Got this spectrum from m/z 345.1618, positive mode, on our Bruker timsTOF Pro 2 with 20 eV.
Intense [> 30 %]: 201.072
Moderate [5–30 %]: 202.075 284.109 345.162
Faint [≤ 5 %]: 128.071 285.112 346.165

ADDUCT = [M+H]+
FORMULA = C19H21FN2O3
FRAGMENTS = 284.109 C17H15FNO2+, 201.072 C13H10FO+
SMILES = O=C(CC1CNCCO1)NCc1ccc(Oc2ccc(F)cc2)cc1
